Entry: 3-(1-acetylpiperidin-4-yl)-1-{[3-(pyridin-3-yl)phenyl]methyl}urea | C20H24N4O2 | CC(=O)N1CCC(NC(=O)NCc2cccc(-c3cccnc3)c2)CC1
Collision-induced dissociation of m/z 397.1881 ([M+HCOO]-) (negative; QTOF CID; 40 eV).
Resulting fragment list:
- major (above 30% of base peak): 111.0570 [C5H7N2O-],125.0733 [C6H9N2O-],154.0671 [C11H8N-],183.0916,209.0716 [C13H9N2O-]
- moderate (5-30%): 309.1714 [C18H21N4O-],351.1848 [C20H23N4O2-]
CCS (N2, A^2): 200.7
